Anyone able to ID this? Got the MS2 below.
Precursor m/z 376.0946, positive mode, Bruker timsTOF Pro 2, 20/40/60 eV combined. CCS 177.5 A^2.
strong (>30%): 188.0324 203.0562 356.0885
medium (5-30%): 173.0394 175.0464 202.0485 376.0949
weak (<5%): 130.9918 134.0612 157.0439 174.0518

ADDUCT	[M+H]+
PRECURSOR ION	C15H17F3N3O3S+
FRAGMENTS	356.0885 C15H16F2N3O3S+, 188.0324 C8H5F3NO+, 174.0518 C8H7F3N+
NEUTRAL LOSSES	FH (hydrogen fluoride) to 356.0885
FORMULA	C15H16F3N3O3S
RDBE	8
GROUPS	aniline nitrogen; sulfonamide; benzene ring; imidazole; trifluoromethyl
SMILES	CC(C)n1cnc(S(=O)(=O)N2CCOc3ccc(C(F)(F)F)cc32)c1
NAME	4-{[1-(propan-2-yl)-1H-imidazol-4-yl]sulfonyl}-6-(trifluoromethyl)-3,4-dihydro-2H-1,4-benzoxazine
